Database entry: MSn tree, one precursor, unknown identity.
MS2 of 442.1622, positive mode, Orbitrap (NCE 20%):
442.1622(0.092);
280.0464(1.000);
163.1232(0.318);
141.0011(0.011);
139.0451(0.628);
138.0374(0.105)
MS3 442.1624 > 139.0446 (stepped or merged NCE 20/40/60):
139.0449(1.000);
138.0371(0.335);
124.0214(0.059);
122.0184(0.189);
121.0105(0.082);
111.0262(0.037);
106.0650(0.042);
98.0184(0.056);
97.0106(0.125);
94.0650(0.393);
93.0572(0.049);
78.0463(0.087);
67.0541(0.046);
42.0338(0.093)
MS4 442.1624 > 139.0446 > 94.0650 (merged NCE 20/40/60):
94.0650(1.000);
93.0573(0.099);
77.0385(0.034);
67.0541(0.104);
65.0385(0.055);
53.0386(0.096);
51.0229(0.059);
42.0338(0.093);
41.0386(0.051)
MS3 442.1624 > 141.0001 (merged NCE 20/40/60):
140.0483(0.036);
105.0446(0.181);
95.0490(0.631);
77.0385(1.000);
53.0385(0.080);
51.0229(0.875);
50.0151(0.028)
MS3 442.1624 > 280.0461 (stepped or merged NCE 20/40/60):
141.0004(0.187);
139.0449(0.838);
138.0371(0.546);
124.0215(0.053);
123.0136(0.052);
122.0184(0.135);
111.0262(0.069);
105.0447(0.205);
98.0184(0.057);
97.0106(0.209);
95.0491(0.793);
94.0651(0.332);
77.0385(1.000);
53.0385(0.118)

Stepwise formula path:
C23H28N3O2S2+ -(C16H19N2O2S)-> C7H9NS+ -(CHS)-> C6H8N+
C23H28N3O2S2+ -(C17H23N3S)-> C6H5O2S+
C23H28N3O2S2+ -(C10H14N2)-> C13H14NO2S2+
{"adduct": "[M+H]+", "formula": "C23H27N3O2S2", "smiles": "CC(NS(=O)(=O)c1ccccc1)C(c1cccs1)N1CCN(c2ccccc2)CC1"}
